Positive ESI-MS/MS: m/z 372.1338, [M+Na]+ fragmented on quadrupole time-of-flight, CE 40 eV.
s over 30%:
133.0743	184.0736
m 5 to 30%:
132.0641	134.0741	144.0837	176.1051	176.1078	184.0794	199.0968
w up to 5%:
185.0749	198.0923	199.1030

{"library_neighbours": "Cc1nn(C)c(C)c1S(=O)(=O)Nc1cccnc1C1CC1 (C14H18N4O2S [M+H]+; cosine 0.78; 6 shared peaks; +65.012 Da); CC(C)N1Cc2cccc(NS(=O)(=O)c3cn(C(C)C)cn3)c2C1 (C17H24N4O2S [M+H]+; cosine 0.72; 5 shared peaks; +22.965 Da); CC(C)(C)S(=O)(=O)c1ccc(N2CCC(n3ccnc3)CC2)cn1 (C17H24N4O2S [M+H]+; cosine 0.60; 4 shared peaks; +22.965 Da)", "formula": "C17H23N3O3S", "rdbe": "8", "smiles": "COc1ccc(C)c2c1N(S(=O)(=O)c1cn(C(C)C)cn1)CCC2"}
